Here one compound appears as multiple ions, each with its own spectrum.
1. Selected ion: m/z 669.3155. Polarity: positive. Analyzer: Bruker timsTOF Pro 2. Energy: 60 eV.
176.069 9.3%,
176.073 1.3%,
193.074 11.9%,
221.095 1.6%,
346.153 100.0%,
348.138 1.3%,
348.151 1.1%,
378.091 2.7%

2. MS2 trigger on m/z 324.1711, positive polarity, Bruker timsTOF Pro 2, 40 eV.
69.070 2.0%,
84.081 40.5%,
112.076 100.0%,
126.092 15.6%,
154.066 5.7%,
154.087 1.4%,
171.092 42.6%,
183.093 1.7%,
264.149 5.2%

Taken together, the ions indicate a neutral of 323.1631 from 669.3155 as [2M+Na]+, 323.1638 from 324.1711 as [M+H]+.
What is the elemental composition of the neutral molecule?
C19H21N3O2
MS2 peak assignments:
from the [M+H]+ precursor, 171.092 C11H11N2+, 154.066 C11H8N+, 126.092 C7H12NO+, 112.076 C6H10NO+, 84.081 C5H10N+
In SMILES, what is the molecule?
CC(=O)N1CCCC(C(=O)Nc2ncccc2-c2ccccc2)C1
